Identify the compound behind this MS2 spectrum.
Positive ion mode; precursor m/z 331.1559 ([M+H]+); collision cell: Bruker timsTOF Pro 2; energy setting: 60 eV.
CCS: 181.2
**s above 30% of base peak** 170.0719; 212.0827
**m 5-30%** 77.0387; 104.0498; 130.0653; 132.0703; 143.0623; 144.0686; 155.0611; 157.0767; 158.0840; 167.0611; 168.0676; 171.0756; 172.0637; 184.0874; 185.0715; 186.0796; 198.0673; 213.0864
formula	C20H18N4O
smiles	C1CN(C(=O)c2cnc(-c3ccccc3)nc2)c2ccccc2N1C
